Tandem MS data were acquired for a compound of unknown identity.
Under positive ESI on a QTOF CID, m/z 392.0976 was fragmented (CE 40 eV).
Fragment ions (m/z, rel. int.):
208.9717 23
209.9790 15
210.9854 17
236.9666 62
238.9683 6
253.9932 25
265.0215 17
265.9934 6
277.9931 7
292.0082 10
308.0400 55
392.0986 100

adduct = [M+H]+
formula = C18H22BrN3O2
smiles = Cc1nc2ccc(Br)cn2c1C(=O)NC1C2CCCOC2C1(C)C
